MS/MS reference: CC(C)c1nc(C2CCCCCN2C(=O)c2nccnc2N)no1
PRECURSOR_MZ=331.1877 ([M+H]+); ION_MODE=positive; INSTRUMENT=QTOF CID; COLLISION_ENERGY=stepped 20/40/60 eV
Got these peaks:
94.0411 183 C4H4N3+
98.0974 476 C6H12N+
122.0358 57 C5H4N3O+
210.1603 25 C11H20N3O+
219.1251 999 C11H15N4O+
243.1358 76 C12H15N6+
244.1197 22 C12H14N5O+
261.1461 51 C12H17N6O+
331.1885 149 C16H23N6O2+
Collision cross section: 176.0
